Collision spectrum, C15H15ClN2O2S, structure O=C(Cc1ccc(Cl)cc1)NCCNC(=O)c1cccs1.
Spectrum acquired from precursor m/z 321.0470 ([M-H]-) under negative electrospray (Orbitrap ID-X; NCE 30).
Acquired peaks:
mz | I | ion
:--- | :--- | :---
237.0422 | 45 | 
195.0224 | 24 | 
169.0432 | 1000 | 
150.9947 | 234 | 
125.0155 | 273 | 
85.0400 | 379 | 
82.9954 | 264 | C4H3S-
41.9980 | 690 | CNO-
